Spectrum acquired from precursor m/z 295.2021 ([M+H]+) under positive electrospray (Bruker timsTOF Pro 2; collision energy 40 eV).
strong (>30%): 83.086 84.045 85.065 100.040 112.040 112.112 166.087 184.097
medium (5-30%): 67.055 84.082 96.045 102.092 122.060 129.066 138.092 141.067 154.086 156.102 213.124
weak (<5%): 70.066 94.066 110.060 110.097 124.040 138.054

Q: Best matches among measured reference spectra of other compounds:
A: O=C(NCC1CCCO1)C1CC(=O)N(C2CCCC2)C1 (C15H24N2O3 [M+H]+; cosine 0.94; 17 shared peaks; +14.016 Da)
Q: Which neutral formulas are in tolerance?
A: C9H26N8OS (-0.7 ppm), C16H26N2O3 (+1.6 ppm), C11H27ClN6O (+4.5 ppm); 14 CHNOPSFCl formulas within 10 ppm
Q: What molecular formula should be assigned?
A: C16H26N2O3
Q: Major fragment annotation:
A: 184.097 C9H14NO3+, 166.087 C9H12NO2+, 112.112 C7H14N+, 85.065 C5H9O+, 83.086 C6H11+
Q: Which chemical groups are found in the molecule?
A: amide; lactam
Q: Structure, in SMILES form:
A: O=C(NCC1CCCO1)C1CC(=O)N(C2CCCCC2)C1
